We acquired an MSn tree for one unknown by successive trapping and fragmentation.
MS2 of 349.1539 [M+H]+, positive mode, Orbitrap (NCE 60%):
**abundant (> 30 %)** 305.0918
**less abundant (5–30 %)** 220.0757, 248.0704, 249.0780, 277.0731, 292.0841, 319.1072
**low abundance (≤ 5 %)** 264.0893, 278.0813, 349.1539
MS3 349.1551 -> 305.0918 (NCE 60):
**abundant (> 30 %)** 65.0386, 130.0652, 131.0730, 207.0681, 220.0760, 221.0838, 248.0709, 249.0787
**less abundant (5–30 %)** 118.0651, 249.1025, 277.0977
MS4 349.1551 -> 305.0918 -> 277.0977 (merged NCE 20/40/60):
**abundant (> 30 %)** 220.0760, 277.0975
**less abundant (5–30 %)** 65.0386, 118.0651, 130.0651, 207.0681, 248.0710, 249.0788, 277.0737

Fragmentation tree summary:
C21H21N2O3+ -(C3H8)-> C18H13N2O3+ -(CO)-> C17H13N2O2+
Formula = C21H20N2O3
Smiles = CCN(CC)c1cc2oc(=O)c(-c3nc4ccccc4o3)cc2cc1C
Name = EMI56
